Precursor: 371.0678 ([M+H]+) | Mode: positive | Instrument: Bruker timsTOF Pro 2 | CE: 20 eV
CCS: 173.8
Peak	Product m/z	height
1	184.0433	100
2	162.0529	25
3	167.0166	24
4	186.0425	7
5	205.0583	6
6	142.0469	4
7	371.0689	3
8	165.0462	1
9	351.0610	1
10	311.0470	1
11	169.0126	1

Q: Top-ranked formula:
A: C16H13F3N2O3S
Q: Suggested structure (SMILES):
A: O=C(Nc1ccccc1C(F)(F)F)NC1CS(=O)(=O)c2ccccc21
Q: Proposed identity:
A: 3-(1,1-dioxo-2,3-dihydro-1lambda6-benzothiophen-3-yl)-1-[2-(trifluoromethyl)phenyl]urea
